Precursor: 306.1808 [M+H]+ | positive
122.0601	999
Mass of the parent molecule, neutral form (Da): 305.1739. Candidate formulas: C14H25F2N3S (-0.7 ppm), C16H23N3O3 (-1.4 ppm), C14H28NO4P (-6.8 ppm), C12H27N5S2 (+9.0 ppm); 15 CHNOPSFCl formulas within 10 ppm. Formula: C16H23N3O3. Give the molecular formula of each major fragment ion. 122.0601 C7H8NO+. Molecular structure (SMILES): CCc1[nH]ccc1C(=O)NC1CCC(=O)NC1C1CCCO1. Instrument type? Bruker timsTOF Pro 2. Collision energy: 20 eV. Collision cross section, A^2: 175.2.
